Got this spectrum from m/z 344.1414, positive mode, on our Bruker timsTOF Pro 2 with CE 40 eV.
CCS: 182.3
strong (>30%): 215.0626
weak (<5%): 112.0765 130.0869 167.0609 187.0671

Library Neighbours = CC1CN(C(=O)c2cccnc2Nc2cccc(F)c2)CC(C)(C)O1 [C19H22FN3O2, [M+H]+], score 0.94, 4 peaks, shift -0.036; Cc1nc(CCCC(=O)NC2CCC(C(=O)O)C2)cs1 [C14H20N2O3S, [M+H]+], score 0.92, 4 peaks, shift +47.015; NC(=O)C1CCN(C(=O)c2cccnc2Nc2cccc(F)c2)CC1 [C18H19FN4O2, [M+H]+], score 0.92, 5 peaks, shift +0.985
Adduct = [M+H]+
Formula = C18H18FN3O3
Fragments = 215.0626 C12H8FN2O+
Rdbe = 11
Groups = carboxylic acid, amide, aniline nitrogen, benzene ring, pyridine, piperidine, aryl fluoride
Smiles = O=C(O)C1CCN(C(=O)c2cccnc2Nc2cccc(F)c2)CC1
